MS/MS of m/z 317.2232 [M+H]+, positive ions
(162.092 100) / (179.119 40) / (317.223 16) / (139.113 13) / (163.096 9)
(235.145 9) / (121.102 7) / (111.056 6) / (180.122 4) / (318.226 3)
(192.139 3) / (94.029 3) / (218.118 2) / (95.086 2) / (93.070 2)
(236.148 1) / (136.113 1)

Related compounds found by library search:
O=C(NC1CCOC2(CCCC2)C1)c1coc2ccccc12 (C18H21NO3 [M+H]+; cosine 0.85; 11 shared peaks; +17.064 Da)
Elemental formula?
C19H28N2O2
Determine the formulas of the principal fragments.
179.119 C10H15N2O+, 162.092 C10H12NO+, 139.113 C9H15O+
Neutral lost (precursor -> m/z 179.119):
C9H14O
Degree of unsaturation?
7
Which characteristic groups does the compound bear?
amide
Translate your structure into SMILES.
O=C(NC1CCOC2(CCCC2)C1)c1cccn1C1CCCC1
Which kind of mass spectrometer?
Bruker timsTOF Pro 2
Which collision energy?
20 eV
